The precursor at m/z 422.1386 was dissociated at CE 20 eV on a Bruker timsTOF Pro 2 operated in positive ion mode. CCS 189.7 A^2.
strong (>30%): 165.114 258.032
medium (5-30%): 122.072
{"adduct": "[M+H]+", "neutral_mass": "421.1306", "formula": "C22H20ClN5O2", "smiles": "c1(C(=O)N2CCN(c3ncccn3)CC2)ccccc1NC(=O)c1ccc(Cl)cc1"}
